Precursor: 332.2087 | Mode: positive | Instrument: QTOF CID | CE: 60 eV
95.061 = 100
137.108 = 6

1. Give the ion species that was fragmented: [M+H]+
2. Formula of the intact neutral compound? C17H25N5O2
3. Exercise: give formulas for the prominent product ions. 137.108 C8H13N2+, 95.061 C5H7N2+
4. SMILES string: Cc1nnc(C23COCC2CN(Cc2cn(C(C)C)nc2C)C3)o1
